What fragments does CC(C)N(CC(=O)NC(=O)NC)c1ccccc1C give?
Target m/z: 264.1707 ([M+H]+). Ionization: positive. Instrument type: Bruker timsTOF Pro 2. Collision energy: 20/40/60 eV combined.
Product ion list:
77.0390 2 C6H5+
91.0545 21 C7H7+
93.0702 5 C7H9+
115.0504 3 C4H7N2O2+
120.0812 100 C8H10N+
162.1281 11 C11H16N+
191.0820 17 C10H11N2O2+
233.1290 32 C13H17N2O2+
